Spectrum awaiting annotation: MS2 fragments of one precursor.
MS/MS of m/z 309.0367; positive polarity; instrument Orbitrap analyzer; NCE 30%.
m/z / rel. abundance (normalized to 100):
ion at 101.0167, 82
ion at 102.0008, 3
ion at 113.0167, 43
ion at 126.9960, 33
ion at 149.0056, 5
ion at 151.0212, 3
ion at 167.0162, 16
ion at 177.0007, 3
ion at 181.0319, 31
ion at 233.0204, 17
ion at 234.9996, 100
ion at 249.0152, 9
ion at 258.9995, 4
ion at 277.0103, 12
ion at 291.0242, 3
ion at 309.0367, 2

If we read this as [M+H]+, the neutral should be 309.0367 - 1.0073 = 308.0294 Da.
Of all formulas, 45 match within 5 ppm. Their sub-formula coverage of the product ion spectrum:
C6H18ClN4O2PS2 -1.0 ppm, 74%
C7H11F3N2O6S +1.4 ppm, 72%
C13H12N2O3S2 +1.6 ppm, 99%
C12H14ClFO4S +2.9 ppm, 75%
C8H19Cl2N2O2PS +4.0 ppm, 68%
C12H14ClFO4S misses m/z 101.0167; C13H12N2O3S2 gets it as C3H5N2S+.
Fragments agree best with C13H12N2O3S2, which has 9 rings plus double bonds and a +1.6 ppm error.
The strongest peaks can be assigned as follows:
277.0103 C12H9N2O2S2+, loss of methanol (CH4O)
233.0204 C11H9N2S2+, loss of C2H4O3
181.0319 C9H9O2S+, loss of C4H4N2OS
167.0162 C8H7O2S+, loss of C5H6N2OS
126.9960 C4H3N2OS+, loss of C9H10O2S
113.0167 C4H5N2S+, loss of C9H8O3S
101.0167 C3H5N2S+, loss of C10H8O3S
Interpreted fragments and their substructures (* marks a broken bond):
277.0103 *C(=O)c1ccccc1SCC(=O)Nc1nccs1
181.0319 *CSc1ccccc1C(=O)OC
167.0162 *Sc1ccccc1C(=O)OC
126.9960 *C(=O)Nc1nccs1
This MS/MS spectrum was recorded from COC(=O)c1ccccc1SCC(=O)Nc1nccs1, which has the formula C13H12N2O3S2.
